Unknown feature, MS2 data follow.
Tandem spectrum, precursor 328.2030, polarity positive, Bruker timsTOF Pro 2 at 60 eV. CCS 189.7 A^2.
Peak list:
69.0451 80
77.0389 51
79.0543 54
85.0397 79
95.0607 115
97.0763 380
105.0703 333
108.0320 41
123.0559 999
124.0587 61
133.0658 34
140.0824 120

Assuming [M+H]+, subtracting the adduct gives 328.2030 - 1.0073 = 327.1957 Da for the neutral.
Taking C19H25N3O2 from the 27 candidates at 10 ppm (+3.2 ppm error, RDBE 9).
Diagnostic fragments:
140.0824 C6H10N3O+, loss of C13H16O
123.0559 C6H7N2O+, loss of C13H19NO
105.0703 C8H9+, loss of C11H17N3O2
97.0763 C5H9N2+, loss of C14H17NO2
95.0607 C5H7N2+, loss of C14H19NO2
Verdict: CCc1c(C(=O)NC2COc3ccc(C)cc32)cnn1CC(C)C (formula C19H25N3O2).
